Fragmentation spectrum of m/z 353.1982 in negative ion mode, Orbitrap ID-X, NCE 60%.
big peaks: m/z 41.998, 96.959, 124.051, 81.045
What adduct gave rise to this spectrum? [M-H]-
Possible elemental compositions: C20H26N4O2 (-0.3 ppm), C17H30ClF3N2 (+1.5 ppm), C15H27ClN8 (+2.1 ppm), C17H35FO2S2 (-2.2 ppm), C19H30O6 (+3.5 ppm); 19 CHNOPSFCl formulas within 5 ppm
Which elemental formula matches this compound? C20H26N4O2
Any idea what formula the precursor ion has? C20H25N4O2-
Which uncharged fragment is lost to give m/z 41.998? C19H25N3O
Substructures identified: amide; alcohol; tertiary amine; benzene ring; piperidine; pyrrolidine; pyrazole
In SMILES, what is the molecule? Cc1cc(C(=O)N2CCC(O)(c3ccccc3)C(N3CCCC3)C2)n[nH]1
Substance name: 1-(3-METHYL-1H-PYRAZOLE-5-CARBONYL)-4-PHENYL-3-(PYRROLIDIN-1-YL)PIPERIDIN-4-OL
